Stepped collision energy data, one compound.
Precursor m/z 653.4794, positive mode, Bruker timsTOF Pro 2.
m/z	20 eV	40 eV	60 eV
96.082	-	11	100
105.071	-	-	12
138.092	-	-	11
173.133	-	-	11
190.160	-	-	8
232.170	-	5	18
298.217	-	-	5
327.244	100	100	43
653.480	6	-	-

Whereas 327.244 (C21H31N2O+) is the most intense fragment under gentle conditions, 96.082 (C6H10N+) prevails under harsh ones.
Adduct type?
[2M+H]+
From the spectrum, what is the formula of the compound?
C21H30N2O
Canonical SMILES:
C(NC(=O)C1CC12CCCNC2)C1(c2cccc(C)c2)CCCC1
